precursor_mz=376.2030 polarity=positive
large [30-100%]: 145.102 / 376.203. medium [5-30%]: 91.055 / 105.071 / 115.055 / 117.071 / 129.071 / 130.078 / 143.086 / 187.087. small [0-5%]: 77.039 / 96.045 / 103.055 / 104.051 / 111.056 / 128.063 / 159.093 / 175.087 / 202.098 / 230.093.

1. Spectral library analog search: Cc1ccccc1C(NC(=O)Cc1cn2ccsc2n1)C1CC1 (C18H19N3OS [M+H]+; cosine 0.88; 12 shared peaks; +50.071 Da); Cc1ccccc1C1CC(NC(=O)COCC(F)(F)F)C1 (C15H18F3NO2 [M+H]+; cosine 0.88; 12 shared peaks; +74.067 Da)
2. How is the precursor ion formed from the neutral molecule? [M+H]+
3. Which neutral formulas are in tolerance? C16H25N9S (+1.0 ppm), C23H25N3O2 (+2.8 ppm), C17H30ClN3O4 (+8.6 ppm); 59 CHNOPSFCl formulas within 10 ppm
4. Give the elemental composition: C23H25N3O2
5. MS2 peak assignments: 145.102 C11H13+; 130.078 C10H10+; 105.071 C8H9+
6. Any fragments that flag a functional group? 91.055 = benzyl/tropylium
7. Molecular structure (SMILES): Cc1ccc(C(C(=O)NCc2cc(=O)n(-c3ccccc3)n2C)C2CC2)cc1
8. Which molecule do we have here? 2-cyclopropyl-N-[(2-methyl-5-oxo-1-phenyl-2,5-dihydro-1H-pyrazol-3-yl)methyl]-2-(4-methylphenyl)acetamide
9. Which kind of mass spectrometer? Bruker timsTOF Pro 2
10. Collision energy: stepped 20/40/60 eV
11. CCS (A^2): 195.2
